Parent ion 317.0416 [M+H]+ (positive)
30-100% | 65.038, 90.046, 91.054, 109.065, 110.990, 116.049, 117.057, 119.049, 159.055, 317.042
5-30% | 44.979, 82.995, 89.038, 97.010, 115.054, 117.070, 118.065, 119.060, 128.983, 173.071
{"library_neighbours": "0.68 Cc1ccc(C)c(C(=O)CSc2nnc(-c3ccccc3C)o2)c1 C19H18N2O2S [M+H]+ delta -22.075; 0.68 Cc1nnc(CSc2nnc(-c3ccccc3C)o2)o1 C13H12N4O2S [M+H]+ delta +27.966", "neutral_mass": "316.0340", "formula": "C15H12N2O2S2", "rdbe": "11", "smiles": "Cc1cccc(-c2nnc(SCC(=O)c3cccs3)o2)c1", "instrument": "Orbitrap ID-X, MSn scans merged into one pseudo-MS2", "collision_energy": "stepped or merged NCE 20/30/40/60"}
